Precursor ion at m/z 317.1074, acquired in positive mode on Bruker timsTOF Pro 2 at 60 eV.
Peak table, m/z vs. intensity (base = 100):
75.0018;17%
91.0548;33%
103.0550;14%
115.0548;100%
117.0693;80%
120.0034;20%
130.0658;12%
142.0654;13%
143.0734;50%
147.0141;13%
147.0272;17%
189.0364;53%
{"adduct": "[M+H]+", "neutral_mass": "316.0994", "precursor_ion": "C15H17N4O2S+", "fragments": "117.0693 C9H9+, 115.0548 C9H7+, 103.0550 C8H7+, 91.0548 C7H7+", "formula": "C15H16N4O2S", "groups": "amide, benzene ring", "name": "2-acetamido-N-[5-(1-phenylcyclopropyl)-1,3,4-thiadiazol-2-yl]acetamide", "smiles": "CC(=O)NCC(=O)Nc1nnc(C2(c3ccccc3)CC2)s1"}
